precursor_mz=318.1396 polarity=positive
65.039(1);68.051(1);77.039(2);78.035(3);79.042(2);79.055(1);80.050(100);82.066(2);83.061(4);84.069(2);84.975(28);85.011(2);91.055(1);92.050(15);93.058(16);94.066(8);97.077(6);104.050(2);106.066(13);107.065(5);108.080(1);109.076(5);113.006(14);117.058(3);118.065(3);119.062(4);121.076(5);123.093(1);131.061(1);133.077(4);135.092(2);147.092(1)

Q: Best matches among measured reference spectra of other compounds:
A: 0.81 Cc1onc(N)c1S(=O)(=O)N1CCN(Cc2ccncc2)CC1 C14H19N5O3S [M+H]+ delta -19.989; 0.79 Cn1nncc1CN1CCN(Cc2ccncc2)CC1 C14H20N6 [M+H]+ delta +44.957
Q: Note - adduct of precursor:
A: [M+H]+
Q: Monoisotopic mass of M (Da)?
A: 317.1310
Q: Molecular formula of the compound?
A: C15H19N5OS
Q: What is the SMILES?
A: CCc1nnsc1C(=O)N1CCN(Cc2ccncc2)CC1
Q: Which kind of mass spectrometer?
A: Bruker timsTOF Pro 2
Q: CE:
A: 60 eV
Q: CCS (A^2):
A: 188.9
